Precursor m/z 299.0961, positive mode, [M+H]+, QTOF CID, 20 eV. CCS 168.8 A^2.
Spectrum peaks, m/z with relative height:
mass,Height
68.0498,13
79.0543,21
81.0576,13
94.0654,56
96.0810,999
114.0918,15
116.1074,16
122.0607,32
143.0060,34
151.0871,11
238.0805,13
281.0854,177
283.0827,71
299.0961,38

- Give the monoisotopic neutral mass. 298.0884
- Determine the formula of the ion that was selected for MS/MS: C14H17ClFN2O2+
- Fragmentation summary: 281.0854 C14H15ClFN2O+, 143.0060 C7H5ClF+, 96.0810 C6H10N+, 94.0654 C6H8N+
- Give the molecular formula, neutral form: C14H16ClFN2O2
- What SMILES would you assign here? C1C(O)C2(CC2)CN1C(=O)NCc1ccc(Cl)cc1F
